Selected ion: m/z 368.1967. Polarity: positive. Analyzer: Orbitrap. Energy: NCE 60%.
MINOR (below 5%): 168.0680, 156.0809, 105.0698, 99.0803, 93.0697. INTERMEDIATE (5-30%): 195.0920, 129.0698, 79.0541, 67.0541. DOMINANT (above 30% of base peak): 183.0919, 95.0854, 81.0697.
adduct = [M+H]+
formula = C21H25N3O3
rdbe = 11
class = Diazines / Pyrazines
smiles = Cc1nc(C)c(-c2ccc(C3CCC(CC(=O)O)CC3)cc2)nc1C(N)=O
